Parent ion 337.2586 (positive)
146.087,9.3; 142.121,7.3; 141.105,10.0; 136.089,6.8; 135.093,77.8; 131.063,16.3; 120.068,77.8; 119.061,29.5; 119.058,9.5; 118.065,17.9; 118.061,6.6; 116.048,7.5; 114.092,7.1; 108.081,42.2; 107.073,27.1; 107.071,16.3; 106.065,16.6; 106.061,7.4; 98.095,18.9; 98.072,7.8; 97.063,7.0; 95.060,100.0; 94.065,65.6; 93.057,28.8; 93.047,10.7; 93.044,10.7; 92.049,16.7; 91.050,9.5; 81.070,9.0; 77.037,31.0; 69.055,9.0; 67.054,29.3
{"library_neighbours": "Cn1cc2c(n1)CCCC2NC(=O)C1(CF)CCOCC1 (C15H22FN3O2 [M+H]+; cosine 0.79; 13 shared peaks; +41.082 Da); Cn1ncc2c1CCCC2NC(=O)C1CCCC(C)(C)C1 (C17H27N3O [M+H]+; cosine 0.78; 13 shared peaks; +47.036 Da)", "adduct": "[M+H]+", "neutral_mass": "336.2525", "formula": "C18H32N4O2", "fragments": "135.093 C8H11N2+, 120.068 C7H8N2+, 95.060 C5H7N2+", "smiles": "C1CN(CCNCC2CCCOC2c2cnn(C)c2)CC(C)(C)O1", "name": "[2-(2,2-dimethylmorpholin-4-yl)ethyl]({[(2R,3S)-2-(1-methyl-1H-pyrazol-4-yl)oxan-3-yl]methyl})amine", "instrument": "Bruker timsTOF Pro 2", "collision_energy": "60 eV", "ccs": "186.7"}
